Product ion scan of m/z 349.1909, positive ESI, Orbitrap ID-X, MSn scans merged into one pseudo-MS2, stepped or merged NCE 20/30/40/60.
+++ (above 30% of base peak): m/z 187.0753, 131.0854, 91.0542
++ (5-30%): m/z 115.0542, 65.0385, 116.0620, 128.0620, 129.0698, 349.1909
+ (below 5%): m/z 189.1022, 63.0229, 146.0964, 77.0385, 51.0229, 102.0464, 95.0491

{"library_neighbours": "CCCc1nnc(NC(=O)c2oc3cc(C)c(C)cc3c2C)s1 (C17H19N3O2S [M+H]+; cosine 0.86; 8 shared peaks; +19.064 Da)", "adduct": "[M+H]+", "formula": "C22H24N2O2", "fragments": "189.1022 C11H13N2O+; 187.0753 C12H11O2+; 131.0854 C10H11+; 129.0698 C10H9+; 128.0620 C10H8+; 116.0620 C9H8+; 115.0542 C9H7+; 91.0542 C7H7+", "smiles": "c1(C)ccc(C)c2oc(C(=O)N3CC(N)C(c4ccccc4)C3)c(C)c12", "name": "(3S,4R)-4-phenyl-1-(3,4,7-trimethyl-1-benzofuran-2-carbonyl)pyrrolidin-3-amine"}
